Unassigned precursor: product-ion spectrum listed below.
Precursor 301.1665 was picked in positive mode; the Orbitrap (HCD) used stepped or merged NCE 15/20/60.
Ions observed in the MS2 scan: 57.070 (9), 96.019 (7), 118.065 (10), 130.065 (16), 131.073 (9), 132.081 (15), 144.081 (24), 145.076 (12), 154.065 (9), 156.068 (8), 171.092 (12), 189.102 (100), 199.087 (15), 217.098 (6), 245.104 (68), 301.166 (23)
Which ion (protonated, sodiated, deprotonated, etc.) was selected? [M+H]+
What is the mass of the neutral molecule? 300.1586
What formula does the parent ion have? C16H21N4O2+
What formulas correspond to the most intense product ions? 245.104 C12H13N4O2+; 144.081 C10H10N+; 132.081 C9H10N+; 130.065 C9H8N+; 118.065 C8H8N+
Which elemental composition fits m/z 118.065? C8H8N+
Neutral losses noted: C4H8 (butene) to 245.104
Do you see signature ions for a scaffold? 57.070 = butyl cation
Empirical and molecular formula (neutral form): C16H20N4O2
Unsaturation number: 9
Moieties: amide, alcohol, benzene ring
Resolved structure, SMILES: CC(C)(C)n1cc(C(=O)N2CC(CO)c3ccccc32)nn1
